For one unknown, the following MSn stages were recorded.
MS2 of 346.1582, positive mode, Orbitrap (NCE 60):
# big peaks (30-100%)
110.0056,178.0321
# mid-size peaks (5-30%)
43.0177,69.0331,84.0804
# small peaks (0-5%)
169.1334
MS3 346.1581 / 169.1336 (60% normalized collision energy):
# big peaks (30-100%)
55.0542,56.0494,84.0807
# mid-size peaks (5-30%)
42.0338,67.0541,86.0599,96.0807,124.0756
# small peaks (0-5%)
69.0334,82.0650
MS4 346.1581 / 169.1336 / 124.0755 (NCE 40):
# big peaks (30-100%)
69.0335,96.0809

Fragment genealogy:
C18H24N3O2S+, minus C9H7NOS gives C9H17N2O+, minus C2H7N gives C7H10NO+
Question: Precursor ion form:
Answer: [M+H]+
Question: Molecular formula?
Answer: C18H23N3O2S
Question: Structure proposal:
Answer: Cc1oc(-c2ccsc2)nc1CN1CCC(N2CCCC2=O)CC1
